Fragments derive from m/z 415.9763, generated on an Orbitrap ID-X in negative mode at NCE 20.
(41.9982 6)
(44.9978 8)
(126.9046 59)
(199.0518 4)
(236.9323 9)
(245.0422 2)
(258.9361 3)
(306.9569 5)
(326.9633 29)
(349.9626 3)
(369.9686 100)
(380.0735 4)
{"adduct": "[M+HCOO]-", "formula": "C9H11FIN3O4", "diagnostic_ions": "126.9046 = iodide; 41.9982 = cyanate", "class": "Pyrimidine 2-deoxyribonucleosides", "smiles": "Nc1nc(=O)n(C2OC(CO)C(O)C2F)cc1I", "name": "Fiacitabine"}
